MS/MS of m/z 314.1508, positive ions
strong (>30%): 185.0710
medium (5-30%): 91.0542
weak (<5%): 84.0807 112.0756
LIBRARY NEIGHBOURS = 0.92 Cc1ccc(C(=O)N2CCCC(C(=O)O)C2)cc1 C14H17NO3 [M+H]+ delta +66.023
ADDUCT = [M+H]+
CANDIDATE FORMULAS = C14H20FN3O4 (-0.8 ppm), C14H26ClF2NS (-2.3 ppm), C17H19N3O3 (+2.8 ppm), C15H21F2N3S (+3.5 ppm), C9H23N5O5S (+4.9 ppm); 16 CHNOPSFCl formulas within 5 ppm
FORMULA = C17H19N3O3
FRAGMENTS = 185.0710 C11H9N2O+, 91.0542 C7H7+
SMILES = O=C(O)C1CCCN(C(=O)c2cnn(Cc3ccccc3)c2)C1
INSTRUMENT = Orbitrap ID-X
COLLISION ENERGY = 30% (normalized)
